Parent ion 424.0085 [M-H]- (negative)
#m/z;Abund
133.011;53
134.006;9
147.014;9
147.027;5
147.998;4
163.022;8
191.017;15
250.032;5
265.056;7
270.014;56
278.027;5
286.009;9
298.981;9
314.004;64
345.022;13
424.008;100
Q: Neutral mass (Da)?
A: 425.0158
Q: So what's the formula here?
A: C18H16ClNO5S2
Q: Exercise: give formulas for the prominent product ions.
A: 191.017 C10H7O2S-; 163.022 C9H7OS-; 133.011 C8H5S-
Q: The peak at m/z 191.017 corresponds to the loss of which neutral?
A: C8H8ClNO3S
Q: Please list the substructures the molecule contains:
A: ester; methoxy; aniline nitrogen; sulfonamide; benzene ring; thiophene; aryl chloride
Q: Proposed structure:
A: COC(=O)c1sc2ccccc2c1S(=O)(=O)Nc1cc(C)c(Cl)cc1OC
Q: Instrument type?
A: Orbitrap ID-X
Q: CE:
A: NCE 20/45/60 merged
